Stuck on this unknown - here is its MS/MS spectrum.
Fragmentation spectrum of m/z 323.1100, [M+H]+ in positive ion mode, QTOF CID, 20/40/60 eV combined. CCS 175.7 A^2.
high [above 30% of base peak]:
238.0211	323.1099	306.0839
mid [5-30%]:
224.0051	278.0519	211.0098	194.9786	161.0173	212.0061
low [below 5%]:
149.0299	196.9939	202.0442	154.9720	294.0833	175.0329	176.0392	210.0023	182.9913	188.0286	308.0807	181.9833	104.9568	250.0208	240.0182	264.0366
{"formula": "C15H19ClN4S", "smiles": "CC(N)C1CCCN(c2ccc(-c3ccc(Cl)s3)nn2)C1", "name": "1-{1-[6-(5-chlorothiophen-2-yl)pyridazin-3-yl]piperidin-3-yl}ethan-1-amine"}
